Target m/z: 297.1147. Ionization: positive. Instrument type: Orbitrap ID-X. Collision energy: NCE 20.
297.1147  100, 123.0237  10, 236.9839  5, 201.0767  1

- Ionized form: [M+H]+
- Which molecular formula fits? C16H13FN4O
- Note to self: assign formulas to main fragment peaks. 123.0237 C7H4FO+
- Name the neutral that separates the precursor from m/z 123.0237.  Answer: C9H10N4
- Which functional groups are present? amide, benzene ring, aryl fluoride
- Annotated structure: Cn1cnc(-c2cccc(NC(=O)c3ccc(F)cc3)c2)n1
